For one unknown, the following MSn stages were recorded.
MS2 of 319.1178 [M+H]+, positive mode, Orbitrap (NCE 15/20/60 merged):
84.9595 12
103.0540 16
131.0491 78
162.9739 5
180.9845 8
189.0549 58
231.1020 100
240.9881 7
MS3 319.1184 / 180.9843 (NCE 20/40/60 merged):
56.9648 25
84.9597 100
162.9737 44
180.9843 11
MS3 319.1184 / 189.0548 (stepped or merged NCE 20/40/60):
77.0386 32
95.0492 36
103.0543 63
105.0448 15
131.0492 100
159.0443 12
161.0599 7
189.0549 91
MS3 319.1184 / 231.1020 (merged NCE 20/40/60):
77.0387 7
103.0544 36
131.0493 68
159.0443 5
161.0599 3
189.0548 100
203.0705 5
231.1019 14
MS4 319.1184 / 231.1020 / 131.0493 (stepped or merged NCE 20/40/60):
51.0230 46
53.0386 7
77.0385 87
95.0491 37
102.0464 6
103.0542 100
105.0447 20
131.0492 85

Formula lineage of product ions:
C17H19O6+, minus C6H10O3 gives C11H9O3+
C17H19O6+, minus C3H4O3 gives C14H15O3+, minus C5H8O2 gives C9H7O+
{"formula": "C17H18O6", "class": "Coumarins and derivatives", "np_class": "Shikimates and Phenylpropanoids / Coumarins / Simple coumarins", "smiles": "C(OC(C)=O)(C(=O)C(C)C)c1c(OC)ccc2ccc(=O)oc12", "name": "Hainanmurpanin"}
